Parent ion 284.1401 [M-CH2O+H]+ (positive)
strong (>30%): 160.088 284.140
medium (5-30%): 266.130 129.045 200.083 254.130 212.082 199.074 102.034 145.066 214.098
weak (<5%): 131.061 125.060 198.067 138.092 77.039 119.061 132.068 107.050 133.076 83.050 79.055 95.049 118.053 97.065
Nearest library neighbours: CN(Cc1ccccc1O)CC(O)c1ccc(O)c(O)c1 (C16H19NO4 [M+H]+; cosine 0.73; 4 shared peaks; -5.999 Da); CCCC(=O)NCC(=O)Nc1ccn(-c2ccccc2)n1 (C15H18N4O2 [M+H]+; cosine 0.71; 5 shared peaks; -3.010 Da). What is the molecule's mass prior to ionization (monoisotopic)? 313.1426. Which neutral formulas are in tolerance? C17H19N3O3 (+2.4 ppm), C16H24ClNO3 (-3.5 ppm), C14H23ClF3NO (+4.3 ppm); 35 CHNOPSFCl formulas within 10 ppm. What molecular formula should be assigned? C17H19N3O3. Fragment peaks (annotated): 266.130 C16H16N3O+; 200.083 C11H10N3O+; 160.088 C9H10N3+. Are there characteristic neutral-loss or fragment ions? 77.039 = phenyl. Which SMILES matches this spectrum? Cc1nn(-c2ccccc2)cc1C(=O)NC1CCC(C(=O)O)C1. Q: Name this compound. 3-(3-methyl-1-phenyl-1H-pyrazole-4-amido)cyclopentane-1-carboxylic acid. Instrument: Bruker timsTOF Pro 2. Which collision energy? 20/40/60 eV combined. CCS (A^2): 166.6.
